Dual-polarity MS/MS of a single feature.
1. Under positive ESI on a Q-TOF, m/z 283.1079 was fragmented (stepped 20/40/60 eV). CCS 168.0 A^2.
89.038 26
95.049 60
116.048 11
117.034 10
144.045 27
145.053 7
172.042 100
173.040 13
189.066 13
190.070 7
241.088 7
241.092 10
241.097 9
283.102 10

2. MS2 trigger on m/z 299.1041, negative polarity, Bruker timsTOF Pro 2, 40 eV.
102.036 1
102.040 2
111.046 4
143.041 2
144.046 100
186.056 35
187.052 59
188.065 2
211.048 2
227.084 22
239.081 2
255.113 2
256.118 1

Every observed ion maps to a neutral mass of 300.1112 from 283.1079 as [M+H-H2O]+, 300.1114 from 299.1041 as [M-H]-.
1. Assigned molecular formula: C16H16N2O4
2. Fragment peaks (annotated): from the [M-H]- precursor, 227.084 C13H11N2O2-, 187.052 C10H7N2O2-, 186.056 C11H8NO2-, 144.046 C9H6NO-, 111.046 C6H7O2-
3. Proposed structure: c1(-c2cccc(C(=O)NC3(CC(=O)O)CCC3)c2)cnco1
